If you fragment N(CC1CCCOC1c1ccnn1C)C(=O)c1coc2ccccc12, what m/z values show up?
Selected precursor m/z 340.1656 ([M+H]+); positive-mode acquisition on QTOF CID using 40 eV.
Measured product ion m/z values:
intense: 145.029 [C9H5O2+] 167.118 [C9H15N2O+]. moderate: 95.061 [C5H7N2+] 97.067 [C6H9O+] 121.077 [C7H9N2+] 133.078 [C8H9N2+] 135.092 [C8H11N2+] 149.108 [C9H13N2+] 179.118 [C10H15N2O+]. faint: 94.066 [C6H8N+] 108.081 [C7H10N+] 122.086 [C7H10N2+] 161.108 [C10H13N2+].
Collision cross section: 181.1
